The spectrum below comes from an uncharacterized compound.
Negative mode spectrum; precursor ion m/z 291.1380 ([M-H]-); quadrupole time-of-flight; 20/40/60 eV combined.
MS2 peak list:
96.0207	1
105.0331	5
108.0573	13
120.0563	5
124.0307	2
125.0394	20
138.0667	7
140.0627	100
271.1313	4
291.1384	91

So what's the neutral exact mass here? 292.1448. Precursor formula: C13H16FN6O-. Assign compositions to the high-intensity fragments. 271.1313 C13H15N6O-; 140.0627 C6H7FN3-; 138.0667 C6H8N3O-; 120.0563 C6H6N3-; 108.0573 C5H6N3-. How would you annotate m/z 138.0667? C6H8N3O-. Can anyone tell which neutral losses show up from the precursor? FH (hydrogen fluoride) to 271.1313. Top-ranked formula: C13H17FN6O. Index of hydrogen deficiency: 8. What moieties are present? aniline nitrogen; pyrimidine; aryl fluoride. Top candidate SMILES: CCc1ncnc(NCC2CCOC2c2ncn[nH]2)c1F.
